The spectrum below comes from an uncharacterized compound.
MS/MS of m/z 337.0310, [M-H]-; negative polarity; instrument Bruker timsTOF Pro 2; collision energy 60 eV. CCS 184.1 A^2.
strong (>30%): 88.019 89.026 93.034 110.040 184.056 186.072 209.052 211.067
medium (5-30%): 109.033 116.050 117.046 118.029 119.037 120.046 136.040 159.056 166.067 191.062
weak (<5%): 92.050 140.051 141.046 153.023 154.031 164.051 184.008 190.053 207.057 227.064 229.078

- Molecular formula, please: C14H11FN2O5S
- Which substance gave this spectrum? 4-(4-carbamoylbenzenesulfonamido)-2-fluorobenzoic acid
- Tentative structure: c1(F)cc(NS(=O)(=O)c2ccc(C(N)=O)cc2)ccc1C(=O)O
